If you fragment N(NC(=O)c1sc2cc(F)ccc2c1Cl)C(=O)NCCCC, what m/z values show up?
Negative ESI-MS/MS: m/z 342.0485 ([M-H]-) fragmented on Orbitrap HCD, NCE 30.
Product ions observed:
<ions>
  <ion peak_mz="41.9981" ab="15" ann="CNO-"/>
  <ion peak_mz="57.0089" ab="4" ann="CHN2O-"/>
  <ion peak_mz="151.0018" ab="3" ann="C8H4FS-"/>
  <ion peak_mz="156.0772" ab="100" ann="C6H10N3O2-"/>
  <ion peak_mz="184.9626" ab="59" ann="C8H3ClFS-"/>
  <ion peak_mz="207.0026" ab="4"/>
  <ion peak_mz="242.9792" ab="60"/>
  <ion peak_mz="268.9583" ab="4"/>
</ions>
